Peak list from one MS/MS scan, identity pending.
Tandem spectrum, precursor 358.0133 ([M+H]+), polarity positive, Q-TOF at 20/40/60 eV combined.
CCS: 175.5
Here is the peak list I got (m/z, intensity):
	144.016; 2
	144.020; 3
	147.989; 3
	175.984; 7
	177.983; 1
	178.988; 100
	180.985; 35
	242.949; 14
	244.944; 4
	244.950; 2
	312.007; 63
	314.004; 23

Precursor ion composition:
C12H12ClF3NO4S+
What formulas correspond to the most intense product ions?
312.007 C11H10ClF3NO2S+; 242.949 C7H3ClF3O2S+; 178.988 C7H3ClF3+
Deduce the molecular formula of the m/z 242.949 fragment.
C7H3ClF3O2S+
Based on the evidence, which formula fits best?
C12H11ClF3NO4S
Structural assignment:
O=C(O)C1CCCN1S(=O)(=O)c1cc(Cl)ccc1C(F)(F)F
